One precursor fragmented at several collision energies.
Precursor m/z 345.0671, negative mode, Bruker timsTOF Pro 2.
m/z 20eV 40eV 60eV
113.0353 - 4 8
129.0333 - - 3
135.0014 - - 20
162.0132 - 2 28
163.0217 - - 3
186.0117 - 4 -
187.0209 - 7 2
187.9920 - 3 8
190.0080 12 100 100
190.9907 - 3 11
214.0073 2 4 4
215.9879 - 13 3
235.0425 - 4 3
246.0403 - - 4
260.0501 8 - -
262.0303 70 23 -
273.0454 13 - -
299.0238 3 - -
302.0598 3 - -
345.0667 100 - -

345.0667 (C15H13N4O4S-) dominates at low energy and 190.0080 (C8H4N3OS-) at high energy.
adduct: [M-H]-
formula: C15H14N4O4S
smiles: CCOC(=O)Nc1nc2ccc(NC(=O)c3cc(C)no3)cc2s1
